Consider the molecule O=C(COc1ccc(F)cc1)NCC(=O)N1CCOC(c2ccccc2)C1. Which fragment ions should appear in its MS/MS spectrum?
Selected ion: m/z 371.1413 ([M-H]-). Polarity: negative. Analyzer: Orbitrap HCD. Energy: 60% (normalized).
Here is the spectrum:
111.025 (100), 119.049 (8), 124.056 (8)
